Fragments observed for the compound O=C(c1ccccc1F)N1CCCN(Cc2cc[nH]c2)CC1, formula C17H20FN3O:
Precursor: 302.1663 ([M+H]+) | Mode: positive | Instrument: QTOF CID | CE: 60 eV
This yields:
productMz <- c(75.0232, 78.0349, 80.0499, 95.0295, 123.0249)
I <- c(0.05, 0.02, 0.80, 0.29, 1.00)
ann <- c("C6H3+", NA, "C5H6N+", "C6H4F+", "C7H4FO+")
